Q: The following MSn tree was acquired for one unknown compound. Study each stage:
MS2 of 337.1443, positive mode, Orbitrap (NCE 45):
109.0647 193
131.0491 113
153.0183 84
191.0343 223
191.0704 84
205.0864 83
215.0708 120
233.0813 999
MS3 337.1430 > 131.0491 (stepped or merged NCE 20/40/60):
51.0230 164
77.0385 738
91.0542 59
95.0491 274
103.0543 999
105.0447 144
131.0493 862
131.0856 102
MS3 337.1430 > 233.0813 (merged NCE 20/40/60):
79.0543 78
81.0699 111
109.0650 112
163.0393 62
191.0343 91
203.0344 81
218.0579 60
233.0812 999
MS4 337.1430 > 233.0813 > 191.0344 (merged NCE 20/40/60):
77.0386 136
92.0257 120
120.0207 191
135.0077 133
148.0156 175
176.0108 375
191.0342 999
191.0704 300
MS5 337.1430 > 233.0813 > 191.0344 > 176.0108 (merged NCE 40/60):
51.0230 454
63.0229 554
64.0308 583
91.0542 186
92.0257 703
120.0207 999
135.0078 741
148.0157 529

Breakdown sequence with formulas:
C21H21O4+ -(C12H14O3)-> C9H7O+
C21H21O4+ -(C8H8)-> C13H13O4+ -(C3H6)-> C10H7O4+ -(CH3)-> C9H4O4+
1. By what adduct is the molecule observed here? [M+H]+
2. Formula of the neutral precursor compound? C21H20O4
3. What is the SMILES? COc1cc2c(c3c1C(=O)CC(c1ccccc1)O3)C1C(O2)C1(C)C
